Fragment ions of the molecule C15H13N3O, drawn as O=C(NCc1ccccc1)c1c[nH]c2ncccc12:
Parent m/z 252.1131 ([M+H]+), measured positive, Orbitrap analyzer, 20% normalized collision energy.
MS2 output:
above 30% of base peak:
252.1133
5-30%:
147.0550
below 5%:
119.0600
